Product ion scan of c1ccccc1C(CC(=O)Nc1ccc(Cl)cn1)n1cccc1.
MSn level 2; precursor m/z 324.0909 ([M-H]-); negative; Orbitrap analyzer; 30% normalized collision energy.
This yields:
257.0492 100
66.0347 82
324.0920 13
127.0069 9
41.9983 3
